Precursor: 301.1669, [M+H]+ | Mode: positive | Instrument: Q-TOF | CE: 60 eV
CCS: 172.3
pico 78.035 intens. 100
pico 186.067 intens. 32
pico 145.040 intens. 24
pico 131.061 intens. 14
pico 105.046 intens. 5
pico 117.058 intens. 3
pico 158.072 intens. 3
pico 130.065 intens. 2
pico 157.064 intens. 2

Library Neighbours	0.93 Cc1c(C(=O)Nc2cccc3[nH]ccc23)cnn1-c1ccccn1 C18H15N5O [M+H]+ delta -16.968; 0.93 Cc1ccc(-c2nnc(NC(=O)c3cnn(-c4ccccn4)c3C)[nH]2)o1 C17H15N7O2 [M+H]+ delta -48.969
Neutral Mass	300.1586
Formula	C16H20N4O2
Fragments	186.067 C10H8N3O+; 145.040 C8H5N2O+; 78.035 C5H4N+
Smiles	Cc1c(C(=O)N2CCOC(C)(C)C2)cnn1-c1ccccn1
